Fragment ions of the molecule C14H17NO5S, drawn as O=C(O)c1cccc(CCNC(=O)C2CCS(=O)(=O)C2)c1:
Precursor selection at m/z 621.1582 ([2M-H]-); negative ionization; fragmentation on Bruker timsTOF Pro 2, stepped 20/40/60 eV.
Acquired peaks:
(91.0544,0.02) [C7H7-]
(202.1234,0.04) [C13H16NO-]
(244.0977,0.13) [C14H14NO3-]
(246.1133,0.27) [C14H16NO3-]
(310.0760,1.00) [C14H16NO5S-]
(621.1556,0.06)
Collision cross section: 251.2
